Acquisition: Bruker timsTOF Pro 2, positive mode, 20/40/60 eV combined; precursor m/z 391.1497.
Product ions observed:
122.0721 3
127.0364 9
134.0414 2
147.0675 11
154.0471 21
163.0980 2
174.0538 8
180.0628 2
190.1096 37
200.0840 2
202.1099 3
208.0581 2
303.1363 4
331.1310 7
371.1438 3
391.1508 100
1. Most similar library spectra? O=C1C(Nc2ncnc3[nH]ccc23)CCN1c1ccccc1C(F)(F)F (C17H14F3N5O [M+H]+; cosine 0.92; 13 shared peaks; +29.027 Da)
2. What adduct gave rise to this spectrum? [M+H]+
3. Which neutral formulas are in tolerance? C18H17F3N6O (+2.1 ppm), C22H24ClFO3 (+6.7 ppm), C14H28ClFN2O5S (+8.4 ppm); 134 CHNOPSFCl formulas within 10 ppm
4. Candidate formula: C18H17F3N6O
5. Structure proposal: Cc1nc(NC2CCN(c3ccccc3C(F)(F)F)C2=O)c2cnn(C)c2n1
